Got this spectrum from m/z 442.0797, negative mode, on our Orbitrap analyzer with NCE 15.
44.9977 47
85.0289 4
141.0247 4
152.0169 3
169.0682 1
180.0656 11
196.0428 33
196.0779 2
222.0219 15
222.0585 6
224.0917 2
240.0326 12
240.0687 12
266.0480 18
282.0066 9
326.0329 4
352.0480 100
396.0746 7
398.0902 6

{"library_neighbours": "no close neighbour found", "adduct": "[M+HCOO]-", "formula": "C17H19NO8S", "rdbe": "9", "class": "Amino acids, peptides, and analogues", "smiles": "C12SC(C3CCCO3)=C(C(=O)OCc3oc(=O)oc3C)N1C(=O)C2C(C)O", "name": "Faropenem daloxate"}
